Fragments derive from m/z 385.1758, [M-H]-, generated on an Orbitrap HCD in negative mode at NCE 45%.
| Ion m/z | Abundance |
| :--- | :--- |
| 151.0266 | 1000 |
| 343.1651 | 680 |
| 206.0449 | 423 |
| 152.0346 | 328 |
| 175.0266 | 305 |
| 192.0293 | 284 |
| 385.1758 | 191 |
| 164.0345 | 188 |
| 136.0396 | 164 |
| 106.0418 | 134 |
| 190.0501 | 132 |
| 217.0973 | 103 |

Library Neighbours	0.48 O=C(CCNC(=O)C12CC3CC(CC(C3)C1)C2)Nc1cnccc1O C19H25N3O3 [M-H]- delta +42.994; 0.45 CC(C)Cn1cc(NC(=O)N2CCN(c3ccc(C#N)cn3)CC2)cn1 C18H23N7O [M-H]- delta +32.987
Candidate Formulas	C20H29F2O3P (+2.2 ppm), C19H28F2N2O2S (-2.3 ppm), C21H26N2O5 (-2.8 ppm), C9H23F5N8O3 (+4.5 ppm), C18H36Cl2O2S (+4.6 ppm); 42 CHNOPSFCl formulas within 5 ppm
Formula	C21H26N2O5
Fragments	343.1651 C19H23N2O4-, 206.0449 C10H8NO4-, 151.0266 C7H5NO3-
Class	Organoheterocyclic compounds > Benzoxazines > Benzoxazinones
Groups	lactam; phenol; alcohol; methoxy; secondary amine; benzene ring
Smiles	COc1ccc(CC(C)(C)NCC(O)c2cc(O)cc3c2OCC(=O)N3)cc1
Name	Olodaterol
